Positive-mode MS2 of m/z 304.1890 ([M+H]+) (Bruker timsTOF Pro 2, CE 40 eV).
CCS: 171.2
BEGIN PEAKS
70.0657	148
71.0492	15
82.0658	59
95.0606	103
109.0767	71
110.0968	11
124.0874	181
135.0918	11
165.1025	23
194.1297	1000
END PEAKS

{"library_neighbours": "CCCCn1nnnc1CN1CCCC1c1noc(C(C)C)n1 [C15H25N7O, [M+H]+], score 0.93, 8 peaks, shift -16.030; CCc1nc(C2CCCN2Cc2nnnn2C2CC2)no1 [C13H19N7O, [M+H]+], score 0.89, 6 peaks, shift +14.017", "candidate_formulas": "C14H21N7O (+3.2 ppm), C9H21F4N7 (+7.5 ppm), C16H30ClNS (+9.8 ppm); 16 CHNOPSFCl formulas within 10 ppm", "formula": "C14H21N7O", "fragments": "194.1297 C10H16N3O+; 124.0874 C6H10N3+; 109.0767 C6H9N2+; 95.0606 C5H7N2+; 70.0657 C4H8N+", "groups": "tertiary amine; pyrrolidine", "smiles": "CC(C)c1nc(C2CCCN2Cc2nnnn2C2CC2)no1"}
